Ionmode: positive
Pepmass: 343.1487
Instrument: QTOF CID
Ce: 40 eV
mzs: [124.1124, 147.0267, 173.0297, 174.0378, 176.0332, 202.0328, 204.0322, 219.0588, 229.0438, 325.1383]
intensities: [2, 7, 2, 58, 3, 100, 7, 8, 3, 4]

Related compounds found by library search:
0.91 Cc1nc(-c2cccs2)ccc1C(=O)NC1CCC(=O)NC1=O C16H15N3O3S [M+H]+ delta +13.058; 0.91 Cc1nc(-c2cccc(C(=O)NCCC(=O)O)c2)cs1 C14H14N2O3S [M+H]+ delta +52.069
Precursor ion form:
[M+H]+
Formula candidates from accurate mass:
C19H22N2O2S (+3.6 ppm), C11H18F4N6O2 (-3.8 ppm), C13H27FN2O3S2 (-9.6 ppm); 63 CHNOPSFCl formulas within 10 ppm
Composition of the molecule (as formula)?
C19H22N2O2S
Assigned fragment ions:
325.1383 C19H21N2OS+, 219.0588 C11H11N2OS+, 202.0328 C11H8NOS+, 174.0378 C10H8NS+
Assigned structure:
Cc1nc(-c2cccs2)ccc1C(=O)NCC(O)(C1CC1)C1CC1
Best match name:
N-(2,2-dicyclopropyl-2-hydroxyethyl)-2-methyl-6-(thiophen-2-yl)pyridine-3-carboxamide
